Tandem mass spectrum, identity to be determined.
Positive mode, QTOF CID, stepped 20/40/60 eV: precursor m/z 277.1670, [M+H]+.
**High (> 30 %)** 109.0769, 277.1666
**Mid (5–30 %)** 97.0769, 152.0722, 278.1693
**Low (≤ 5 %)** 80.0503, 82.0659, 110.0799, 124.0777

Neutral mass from [M+H]+: 277.1670 - 1.0073 = 276.1597 Da.
Mass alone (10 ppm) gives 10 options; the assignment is C14H20N4O2, error +4.0 ppm, RDBE 7.
Fragment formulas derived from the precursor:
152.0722 C8H10NO2+, loss of C6H11N3
124.0777 C7H10NO+, loss of C7H11N3O
109.0769 C6H9N2+, loss of C8H12N2O2
97.0769 C5H9N2+, loss of C9H12N2O2
Possible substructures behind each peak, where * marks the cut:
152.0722 *C(=O)c1ncoc1C(C)(C)C
124.0777 *c1ncoc1C(C)(C)C
109.0769 *Cc1cnn(C)c1C
97.0769 *c1cnn(C)c1C
Taken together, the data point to Cc1c(CNC(=O)c2ncoc2C(C)(C)C)cnn1C (C14H20N4O2).
